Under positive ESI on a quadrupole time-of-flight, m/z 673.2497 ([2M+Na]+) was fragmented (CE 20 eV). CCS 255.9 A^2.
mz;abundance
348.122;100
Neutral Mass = 325.1314
Formula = C19H19NO4
Rdbe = 11
